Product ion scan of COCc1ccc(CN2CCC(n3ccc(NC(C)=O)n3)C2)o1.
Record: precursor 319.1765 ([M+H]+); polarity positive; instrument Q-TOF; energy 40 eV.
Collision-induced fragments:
strong (>30%): 97.0653 [C6H9O+] 125.0602 [C7H9O2+] 162.0921 [C10H12NO+]
medium (5-30%): 67.0546 [C5H7+] 83.0494 [C5H7O+] 95.0495 [C6H7O+]
weak (<5%): 65.0390 [C5H5+] 70.0653 [C4H8N+] 80.0498 [C5H6N+] 81.0337 [C5H5O+] 82.0411 [C3H4N3+] 93.0335 [C6H5O+] 117.0699 176.0818 [C9H10N3O+] 195.1262
Collision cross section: 173.6
